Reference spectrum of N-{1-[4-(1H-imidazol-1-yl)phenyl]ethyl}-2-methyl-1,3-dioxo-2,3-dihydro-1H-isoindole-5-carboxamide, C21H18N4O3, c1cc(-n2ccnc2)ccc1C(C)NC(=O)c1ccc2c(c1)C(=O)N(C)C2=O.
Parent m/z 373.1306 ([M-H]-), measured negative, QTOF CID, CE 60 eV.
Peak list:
118.0660 (5) = C8H8N-
143.0609 (100) = C9H7N2-
145.0168 (17)
160.0400 (70) = C9H6NO2-
160.0501 (10)
